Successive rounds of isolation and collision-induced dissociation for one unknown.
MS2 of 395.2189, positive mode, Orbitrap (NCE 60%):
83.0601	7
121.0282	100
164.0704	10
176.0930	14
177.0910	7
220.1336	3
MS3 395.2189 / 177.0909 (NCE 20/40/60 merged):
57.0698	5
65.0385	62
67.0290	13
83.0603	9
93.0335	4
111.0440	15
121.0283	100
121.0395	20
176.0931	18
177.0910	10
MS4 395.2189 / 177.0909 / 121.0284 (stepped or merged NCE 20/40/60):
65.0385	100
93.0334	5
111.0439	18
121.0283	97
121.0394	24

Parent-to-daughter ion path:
C21H27N6O2+, minus C10H14N6 gives C11H13O2+, minus C4H8 gives C7H5O2+
ADDUCT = [M+H]+
FORMULA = C21H26N6O2
SMILES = CCCCOc1ccc(C(=O)NCCNc2cc(-n3ccnc3C)ncn2)cc1
